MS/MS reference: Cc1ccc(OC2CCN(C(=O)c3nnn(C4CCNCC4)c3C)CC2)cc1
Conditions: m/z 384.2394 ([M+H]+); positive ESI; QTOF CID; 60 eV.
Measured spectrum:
80.050  15 = C5H6N+; 82.066  100 = C5H8N+; 84.046  30 = C4H6NO+; 84.082  100 = C5H10N+; 91.055  59 = C7H7+; 93.059  13 = C6H7N+; 93.071  13 = C7H9+; 94.066  11 = C6H8N+; 96.081  9 = C6H10N+; 105.071  12 = C8H9+; 108.081  39; 110.036  25 = C4H4N3O+; 117.071  8 = C9H9+; 119.086  28 = C9H11+; 120.081  10; 121.066  31 = C8H9O+; 124.076  16; 136.076  70; 137.108  13; 147.081  21 = C10H11O+
